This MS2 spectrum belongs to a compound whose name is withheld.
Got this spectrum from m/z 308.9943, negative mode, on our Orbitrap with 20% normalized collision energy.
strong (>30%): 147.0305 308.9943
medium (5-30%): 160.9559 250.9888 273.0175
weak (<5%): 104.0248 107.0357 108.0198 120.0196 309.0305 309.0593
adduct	[M-H]-
formula	C12H8Cl2N4O2
smiles	N#Cc1cn[nH]c1NC(=O)COc1ccc(Cl)cc1Cl
name	N-(4-cyano-1H-pyrazol-5-yl)-2-(2,4-dichlorophenoxy)acetamide
